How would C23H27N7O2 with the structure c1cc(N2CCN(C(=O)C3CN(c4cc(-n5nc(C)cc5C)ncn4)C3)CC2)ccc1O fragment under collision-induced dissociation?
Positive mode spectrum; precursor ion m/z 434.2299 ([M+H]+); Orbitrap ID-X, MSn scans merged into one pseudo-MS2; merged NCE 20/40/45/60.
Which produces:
434.2296:32[C23H28N7O2+] 256.1192:9[C13H14N5O+] 202.1086:100[C10H12N5+] 191.1178:20[C11H15N2O+] 190.0862:50[C11H12NO2+] 179.1178:12[C10H15N2O+] 148.0755:9[C9H10NO+] 136.0756:8[C8H10NO+] 135.0438:6 134.0711:4[C7H8N3+] 133.0521:5[C8H7NO+] 120.0443:10[C7H6NO+] 97.0759:7[C5H9N2+] 79.0290:13[C4H3N2+] 78.0337:5[C5H4N+] 70.0650:25[C4H8N+] 65.0385:7[C5H5+] 55.0178:18[C3H3O+] 52.0181:6[C3H2N+] 42.0338:9[C2H4N+]
